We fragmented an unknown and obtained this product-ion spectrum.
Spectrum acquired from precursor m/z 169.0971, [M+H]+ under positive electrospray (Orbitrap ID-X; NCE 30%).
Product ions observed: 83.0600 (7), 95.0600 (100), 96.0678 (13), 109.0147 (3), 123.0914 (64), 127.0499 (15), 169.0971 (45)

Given [M+H]+, one obtains M = 169.0971 - 1.0073 = 168.0898 Da.
Unique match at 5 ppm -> C8H12N2O2 (-0.3 ppm, RDBE = 4)
Product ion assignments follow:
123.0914 C7H11N2+, loss of formic acid (or H2O + CO) (CH2O2)
96.0678 C5H8N2+, loss of C3H5O2
95.0600 C5H7N2+, loss of C3H6O2
83.0600 C4H7N2+, loss of C4H6O2
Hence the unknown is CC(Cc1ccnn1C)C(=O)O, corresponding to C8H12N2O2.
